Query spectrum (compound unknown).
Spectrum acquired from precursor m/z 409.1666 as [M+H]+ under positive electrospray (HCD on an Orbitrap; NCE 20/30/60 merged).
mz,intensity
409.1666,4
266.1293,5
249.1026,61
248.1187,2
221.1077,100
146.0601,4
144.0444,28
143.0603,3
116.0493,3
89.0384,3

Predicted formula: C25H20N4O2. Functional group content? amide, lactam, benzene ring, indole. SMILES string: CN1C(=O)C(NC(=O)c2cc3ccccc3[nH]2)N=C(c2ccccc2)c2ccccc21. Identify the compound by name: Devazepide.
